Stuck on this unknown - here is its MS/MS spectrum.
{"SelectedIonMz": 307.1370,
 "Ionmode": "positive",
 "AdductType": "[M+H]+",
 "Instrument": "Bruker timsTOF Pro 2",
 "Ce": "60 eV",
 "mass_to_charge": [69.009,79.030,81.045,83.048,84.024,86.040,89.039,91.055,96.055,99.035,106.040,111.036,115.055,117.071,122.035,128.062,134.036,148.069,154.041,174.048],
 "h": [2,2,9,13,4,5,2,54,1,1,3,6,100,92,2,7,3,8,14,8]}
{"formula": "C15H16F2N4O", "groups": "urea, benzene ring, pyrazole", "smiles": "O=C(Nc1ccn(CC(F)F)n1)NC1Cc2ccccc2C1"}
